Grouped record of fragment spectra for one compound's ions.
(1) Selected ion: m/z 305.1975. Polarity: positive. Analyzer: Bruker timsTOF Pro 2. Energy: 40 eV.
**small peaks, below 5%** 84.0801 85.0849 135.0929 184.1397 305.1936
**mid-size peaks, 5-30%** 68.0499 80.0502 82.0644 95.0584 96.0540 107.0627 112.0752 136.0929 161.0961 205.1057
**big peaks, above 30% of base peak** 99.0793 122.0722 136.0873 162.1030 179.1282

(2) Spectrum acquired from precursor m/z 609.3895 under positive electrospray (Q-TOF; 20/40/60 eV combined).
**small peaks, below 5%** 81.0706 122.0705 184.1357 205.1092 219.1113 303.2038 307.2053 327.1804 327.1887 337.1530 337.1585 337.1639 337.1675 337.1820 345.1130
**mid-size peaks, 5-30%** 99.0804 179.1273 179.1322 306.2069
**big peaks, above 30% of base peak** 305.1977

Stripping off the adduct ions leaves 304.1902 from 305.1975 as [M+H]+; 304.1911 from 609.3895 as [2M+H]+.
Q: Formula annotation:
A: C16H24N4O2
Q: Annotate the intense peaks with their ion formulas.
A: from the [M+H]+ precursor, 162.1030 C9H12N3+, 136.0873 C7H10N3+, 122.0722 C6H8N3+, 99.0793 C6H11O+, 82.0644 C5H8N+
Q: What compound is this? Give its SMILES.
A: CC1OCCCC1C(=O)N1CCCN(c2cccnn2)CC1
